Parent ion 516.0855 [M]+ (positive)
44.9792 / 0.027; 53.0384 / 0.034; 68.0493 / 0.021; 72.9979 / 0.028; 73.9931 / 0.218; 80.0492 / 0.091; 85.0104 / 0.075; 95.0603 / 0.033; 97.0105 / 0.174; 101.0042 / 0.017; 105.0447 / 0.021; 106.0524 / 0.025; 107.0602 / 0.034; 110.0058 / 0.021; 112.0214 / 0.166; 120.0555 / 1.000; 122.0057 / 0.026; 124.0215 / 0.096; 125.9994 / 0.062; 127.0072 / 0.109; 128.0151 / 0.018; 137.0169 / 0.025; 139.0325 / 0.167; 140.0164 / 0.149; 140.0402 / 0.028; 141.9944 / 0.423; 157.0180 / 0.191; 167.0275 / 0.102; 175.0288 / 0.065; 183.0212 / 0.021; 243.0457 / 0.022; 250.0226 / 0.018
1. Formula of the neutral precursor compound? C19H18N9O5S2+
2. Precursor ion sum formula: C19H18N9O5S2+
3. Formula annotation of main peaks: 157.0180 C4H5N4OS+; 141.9944 C3H2N4OS+; 120.0555 C6H6N3+
4. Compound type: Organoheterocyclic compounds > Lactams > Beta lactams
5. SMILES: CON=C(C(=O)NC1C(=O)N2C(C(=O)O)=C(C[n+]3ccn4ncccc43)CSC12)c1nsc(N)n1
6. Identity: Cefozopran
7. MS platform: Orbitrap ID-X
8. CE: 60% (normalized)
